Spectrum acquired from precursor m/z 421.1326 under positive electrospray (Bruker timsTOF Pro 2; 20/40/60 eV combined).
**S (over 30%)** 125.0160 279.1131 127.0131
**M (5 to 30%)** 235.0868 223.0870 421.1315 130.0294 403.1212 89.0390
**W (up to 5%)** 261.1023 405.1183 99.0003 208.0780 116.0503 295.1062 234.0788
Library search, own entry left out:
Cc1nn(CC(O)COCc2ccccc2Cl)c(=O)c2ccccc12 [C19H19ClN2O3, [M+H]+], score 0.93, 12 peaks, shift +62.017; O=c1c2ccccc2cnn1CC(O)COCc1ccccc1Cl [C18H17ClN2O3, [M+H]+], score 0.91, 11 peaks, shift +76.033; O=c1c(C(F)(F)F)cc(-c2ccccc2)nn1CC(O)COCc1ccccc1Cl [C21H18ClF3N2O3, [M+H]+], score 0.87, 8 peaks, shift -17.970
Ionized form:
[M+H]+
Predicted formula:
C24H21ClN2O3
Interpreted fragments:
403.1212 C24H20ClN2O2+, 279.1131 C17H15N2O2+, 235.0868 C15H11N2O+, 223.0870 C14H11N2O+, 130.0294 C8H4NO+, 125.0160 C7H6Cl+, 89.0390 C7H5+
List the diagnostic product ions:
125.0160 = chlorobenzyl
Translate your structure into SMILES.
O=c1c2ccccc2c(-c2ccccc2)nn1CC(O)COCc1ccccc1Cl
